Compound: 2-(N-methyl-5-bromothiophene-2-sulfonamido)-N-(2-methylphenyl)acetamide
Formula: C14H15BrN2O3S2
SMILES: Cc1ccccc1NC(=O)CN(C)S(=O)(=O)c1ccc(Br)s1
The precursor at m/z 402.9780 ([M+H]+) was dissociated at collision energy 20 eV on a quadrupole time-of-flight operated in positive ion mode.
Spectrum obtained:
mass_to_charge:267.910 | abundance:100 | ann:C6H7BrNO2S2+
mass_to_charge:224.868 | abundance:19 | ann:C4H2BrO2S2+
mass_to_charge:402.979 | abundance:9 | ann:C14H16BrN2O3S2+
mass_to_charge:241.064 | abundance:7 | ann:C10H13N2O3S+
mass_to_charge:213.069 | abundance:4 | ann:C9H13N2O2S+
